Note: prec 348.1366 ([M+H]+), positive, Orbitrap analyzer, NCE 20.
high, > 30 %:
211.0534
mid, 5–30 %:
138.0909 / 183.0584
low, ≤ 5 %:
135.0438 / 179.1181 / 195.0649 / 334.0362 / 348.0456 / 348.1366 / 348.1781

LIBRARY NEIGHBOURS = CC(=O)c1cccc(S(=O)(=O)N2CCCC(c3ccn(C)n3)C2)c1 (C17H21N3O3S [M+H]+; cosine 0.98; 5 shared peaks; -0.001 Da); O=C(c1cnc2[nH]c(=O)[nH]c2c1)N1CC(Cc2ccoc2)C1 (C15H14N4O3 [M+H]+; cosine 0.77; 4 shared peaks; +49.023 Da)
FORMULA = C17H21N3O3S
PRECURSOR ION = C17H22N3O3S+
SMILES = CCCc1cc(=O)nc(SCC(=O)Nc2ccc(OCC)cc2)[nH]1
